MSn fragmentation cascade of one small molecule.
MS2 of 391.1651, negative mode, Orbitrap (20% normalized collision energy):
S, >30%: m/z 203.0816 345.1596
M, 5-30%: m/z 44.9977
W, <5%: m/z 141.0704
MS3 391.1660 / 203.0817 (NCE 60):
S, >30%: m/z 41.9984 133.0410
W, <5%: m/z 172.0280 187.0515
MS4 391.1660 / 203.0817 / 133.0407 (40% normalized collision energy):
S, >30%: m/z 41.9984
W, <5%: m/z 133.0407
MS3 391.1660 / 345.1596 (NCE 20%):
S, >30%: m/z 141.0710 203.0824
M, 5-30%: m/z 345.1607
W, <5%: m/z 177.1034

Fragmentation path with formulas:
C23H23N2O4-, minus C12H12O2 gives C11H11N2O2-, minus C4H6O gives C7H5N2O-
C23H23N2O4-, minus CH2O2 gives C22H21N2O2-
ADDUCT: [M+HCOO]-
FORMULA: C22H22N2O2
SMILES: CC(C)C(=O)Nc1cccc(NC(=O)Cc2cccc3ccccc23)c1
